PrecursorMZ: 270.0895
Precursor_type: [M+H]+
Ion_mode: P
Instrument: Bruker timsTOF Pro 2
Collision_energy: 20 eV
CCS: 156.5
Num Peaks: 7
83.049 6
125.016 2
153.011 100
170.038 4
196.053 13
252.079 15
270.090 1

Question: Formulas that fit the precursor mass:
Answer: C13H16ClNO3 (+1.3 ppm), C12H16NO4P (+2.0 ppm), C9H14F3N3OS (+4.7 ppm), C8H16FN3O4S (-8.7 ppm); 24 CHNOPSFCl formulas within 10 ppm
Question: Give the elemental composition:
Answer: C13H16ClNO3
Question: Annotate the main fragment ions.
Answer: 252.079 C13H15ClNO2+, 196.053 C10H11ClNO+, 170.038 C8H9ClNO+, 153.011 C8H6ClO+, 83.049 C5H7O+
Question: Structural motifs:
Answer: carboxylic acid; amide; benzene ring; aryl chloride
Question: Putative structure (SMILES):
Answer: Cc1cccc(C(=O)NC(C)C(C)C(=O)O)c1Cl
